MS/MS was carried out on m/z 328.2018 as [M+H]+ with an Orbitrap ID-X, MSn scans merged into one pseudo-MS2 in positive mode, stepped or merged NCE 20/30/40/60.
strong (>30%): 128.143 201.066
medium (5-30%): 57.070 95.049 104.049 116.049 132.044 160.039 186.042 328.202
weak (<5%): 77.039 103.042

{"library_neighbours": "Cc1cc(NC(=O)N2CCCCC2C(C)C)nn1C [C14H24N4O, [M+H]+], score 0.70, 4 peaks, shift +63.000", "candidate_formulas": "C19H25N3O2 (-0.5 ppm), C10H27FN7O2P (-0.8 ppm), C12H25N9S (-2.6 ppm), C13H31Cl2N5 (-3.4 ppm), C14H25F4N3O (+3.5 ppm); 13 CHNOPSFCl formulas within 5 ppm", "formula": "C19H25N3O2", "fragments": "201.066 C11H9N2O2+; 186.042 C10H6N2O2+; 128.143 C8H18N+; 116.049 C8H6N+; 77.039 C6H5+; 57.070 C4H9+", "smiles": "Cn1ccc2ccc(NC(=O)N3CCC(C(C)(C)C)C3)cc2c1=O"}
